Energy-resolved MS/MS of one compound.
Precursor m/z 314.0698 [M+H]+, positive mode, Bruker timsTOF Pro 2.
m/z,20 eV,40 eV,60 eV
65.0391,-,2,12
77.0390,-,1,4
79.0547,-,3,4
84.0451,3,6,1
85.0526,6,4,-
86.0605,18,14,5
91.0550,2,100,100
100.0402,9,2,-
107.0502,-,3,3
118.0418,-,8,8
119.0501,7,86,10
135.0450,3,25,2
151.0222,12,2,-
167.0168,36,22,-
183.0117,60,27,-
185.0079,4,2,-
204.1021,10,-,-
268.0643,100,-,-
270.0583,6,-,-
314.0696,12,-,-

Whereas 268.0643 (C12H14NO4S+) is the most intense fragment under gentle conditions, 91.0550 (C7H7+) prevails under harsh ones.
1. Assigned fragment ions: 268.0643 C12H14NO4S+, 183.0117 C8H7O3S+, 167.0168 C8H7O2S+, 151.0222 C8H7OS+, 119.0501 C8H7O+, 91.0550 C7H7+, 86.0605 C4H8NO+, 65.0391 C5H5+
2. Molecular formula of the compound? C13H15NO6S
3. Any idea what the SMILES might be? c12cccc(S(=O)(=O)N3CCOC(C(=O)O)C3)c1OCC2
